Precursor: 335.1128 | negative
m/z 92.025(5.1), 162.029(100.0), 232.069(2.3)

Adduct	[M-H]-
Formula	C16H15F3N4O
Fragments	162.029 C5H3F3N3-; 92.025 C4H2N3-
Groups	amide, benzene ring, pyrimidine, trifluoromethyl
Smiles	O=C(NC1CC1)c1cccc(CNc2nccc(C(F)(F)F)n2)c1
Instrument	Bruker timsTOF Pro 2
Collision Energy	40 eV
Ccs	178.1
